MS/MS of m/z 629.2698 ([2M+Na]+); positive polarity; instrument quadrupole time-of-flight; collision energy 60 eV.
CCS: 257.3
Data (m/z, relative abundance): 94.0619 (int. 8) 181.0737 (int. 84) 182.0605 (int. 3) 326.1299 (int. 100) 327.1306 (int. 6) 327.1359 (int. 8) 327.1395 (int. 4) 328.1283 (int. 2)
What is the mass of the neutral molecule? 303.1405
Which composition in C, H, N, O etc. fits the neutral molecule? C16H21N3OS
Calculated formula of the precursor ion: C32H42N6NaO2S2+
Which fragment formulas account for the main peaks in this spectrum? 326.1299 C16H21N3NaOS+, 181.0737 C10H10N2Na+, 94.0619 C4H9NNa+
Any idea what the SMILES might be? CCN(CC)C(=O)CSc1nccn1-c1cccc(C)c1
Identity: N,N-diethyl-2-{[1-(3-methylphenyl)-1H-imidazol-2-yl]sulfanyl}acetamide
